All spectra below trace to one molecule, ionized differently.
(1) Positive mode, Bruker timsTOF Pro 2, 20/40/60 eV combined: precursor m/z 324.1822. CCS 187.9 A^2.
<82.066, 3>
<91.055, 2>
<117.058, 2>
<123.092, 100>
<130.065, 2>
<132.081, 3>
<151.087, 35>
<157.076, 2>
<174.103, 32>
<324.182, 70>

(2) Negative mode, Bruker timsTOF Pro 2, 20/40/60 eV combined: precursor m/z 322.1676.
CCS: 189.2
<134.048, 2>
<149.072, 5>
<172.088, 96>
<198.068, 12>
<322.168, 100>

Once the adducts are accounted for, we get 323.1749 from 324.1822 as [M+H]+; 323.1749 from 322.1676 as [M-H]-.
1. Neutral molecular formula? C18H21N5O
2. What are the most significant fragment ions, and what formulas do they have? from the [M-H]- precursor, 198.068 C11H8N3O-; 172.088 C10H10N3-; 149.072 C8H9N2O-
3. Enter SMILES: Cc1ccccc1-c1cc(NC(=O)Cc2c(C)nn(C)c2C)[nH]n1
4. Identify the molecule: N-[3-(2-methylphenyl)-1H-pyrazol-5-yl]-2-(1,3,5-trimethyl-1H-pyrazol-4-yl)acetamide
